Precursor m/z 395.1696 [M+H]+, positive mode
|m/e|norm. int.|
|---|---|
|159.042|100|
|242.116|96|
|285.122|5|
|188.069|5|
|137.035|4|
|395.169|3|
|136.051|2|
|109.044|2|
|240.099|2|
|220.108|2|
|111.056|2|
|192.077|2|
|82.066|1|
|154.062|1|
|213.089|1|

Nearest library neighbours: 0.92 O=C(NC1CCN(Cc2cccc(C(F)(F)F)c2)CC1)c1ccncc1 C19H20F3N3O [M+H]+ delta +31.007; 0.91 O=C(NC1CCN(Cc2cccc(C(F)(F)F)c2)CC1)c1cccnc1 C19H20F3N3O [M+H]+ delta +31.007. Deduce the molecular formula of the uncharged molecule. C19H21F3N4O2. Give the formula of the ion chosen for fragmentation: C19H22F3N4O2+. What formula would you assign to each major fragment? 285.122 C14H16F3N2O+, 242.116 C13H15F3N+, 188.069 C9H9F3N+, 159.042 C8H6F3+, 137.035 C6H5N2O2+. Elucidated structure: COc1ccc(C(=O)NC2CCN(Cc3cccc(C(F)(F)F)c3)CC2)nn1. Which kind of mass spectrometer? Bruker timsTOF Pro 2. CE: 40 eV. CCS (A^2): 190.6.
